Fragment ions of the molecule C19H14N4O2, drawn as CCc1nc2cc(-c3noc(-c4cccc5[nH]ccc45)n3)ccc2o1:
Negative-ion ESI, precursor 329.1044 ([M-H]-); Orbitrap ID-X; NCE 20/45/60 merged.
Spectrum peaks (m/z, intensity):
INTENSE (> 30 %) | 329.1044
MODERATE (5–30 %) | 41.9980, 141.0451, 157.0400, 182.0351
FAINT (≤ 5 %) | 155.0483
